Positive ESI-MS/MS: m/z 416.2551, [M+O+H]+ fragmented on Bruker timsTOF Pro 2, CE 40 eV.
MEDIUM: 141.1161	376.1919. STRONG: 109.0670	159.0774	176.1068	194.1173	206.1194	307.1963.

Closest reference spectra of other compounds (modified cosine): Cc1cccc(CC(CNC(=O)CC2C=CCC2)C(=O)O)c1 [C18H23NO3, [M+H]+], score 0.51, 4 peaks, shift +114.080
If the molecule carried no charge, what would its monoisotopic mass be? 399.2522
Formula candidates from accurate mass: C16H33N9OS (+0.1 ppm), C23H33N3O3 (+1.8 ppm), C20H37N3O3S (-6.6 ppm), C16H38FN5OS2 (+6.8 ppm), C28H33NO (-8.3 ppm); 45 CHNOPSFCl formulas within 10 ppm
So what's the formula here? C23H33N3O3
What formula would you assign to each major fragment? 206.1194 C12H16NO2+; 176.1068 C11H14NO+; 141.1161 C8H15NO+; 109.0670 C7H9O+
Detected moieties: amide; lactam; alcohol; tertiary amine; benzene ring; pyrrolidine
Can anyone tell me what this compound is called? rac-(1R,2S)-N-[(1-benzyl-4-hydroxypyrrolidin-2-yl)methyl]-2-(2-oxopyrrolidin-1-yl)cyclohexane-1-carboxamide
Report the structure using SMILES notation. O=C(NCC1CC(O)CN1Cc1ccccc1)C1CCCCC1N1CCCC1=O
